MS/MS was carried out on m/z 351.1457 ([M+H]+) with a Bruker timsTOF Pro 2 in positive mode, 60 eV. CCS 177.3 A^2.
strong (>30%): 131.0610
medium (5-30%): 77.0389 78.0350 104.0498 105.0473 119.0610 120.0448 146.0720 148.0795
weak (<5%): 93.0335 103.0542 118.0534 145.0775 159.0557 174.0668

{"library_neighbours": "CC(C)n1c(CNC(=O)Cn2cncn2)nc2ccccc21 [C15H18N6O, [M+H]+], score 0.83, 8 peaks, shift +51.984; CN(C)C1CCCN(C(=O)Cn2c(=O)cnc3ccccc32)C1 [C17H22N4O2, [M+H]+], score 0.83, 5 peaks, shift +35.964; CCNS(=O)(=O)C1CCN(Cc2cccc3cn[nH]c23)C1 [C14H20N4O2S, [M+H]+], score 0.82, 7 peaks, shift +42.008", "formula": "C19H18N4O3", "precursor_ion": "C19H19N4O3+", "fragments": "146.0720 C8H8N3+; 131.0610 C8H7N2+; 104.0498 C7H6N+", "groups": "amide, lactam, benzene ring, pyridine, imidazole", "smiles": "CC1Oc2ccccc2N(CC(=O)NCc2ccn3ccnc3c2)C1=O", "name": "N-({imidazo[1,2-a]pyridin-7-yl}methyl)-2-(2-methyl-3-oxo-3,4-dihydro-2H-1,4-benzoxazin-4-yl)acetamide"}
